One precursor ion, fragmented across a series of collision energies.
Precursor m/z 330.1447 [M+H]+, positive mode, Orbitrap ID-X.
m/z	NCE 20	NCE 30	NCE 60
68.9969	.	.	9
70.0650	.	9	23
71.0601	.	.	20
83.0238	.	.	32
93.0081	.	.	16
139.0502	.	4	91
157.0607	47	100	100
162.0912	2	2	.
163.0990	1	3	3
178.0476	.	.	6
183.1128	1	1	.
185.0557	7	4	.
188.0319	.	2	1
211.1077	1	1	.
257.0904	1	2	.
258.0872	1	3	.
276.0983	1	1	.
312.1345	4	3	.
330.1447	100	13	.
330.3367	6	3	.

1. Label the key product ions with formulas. 139.0502 C6H7N2O2+, 93.0081 C4HN2O+, 70.0650 C4H8N+
2. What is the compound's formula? C17H19N3O4
3. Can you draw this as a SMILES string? CCC1CN(C(=O)c2nc(OC)cc(OC)n2)c2ccccc2O1
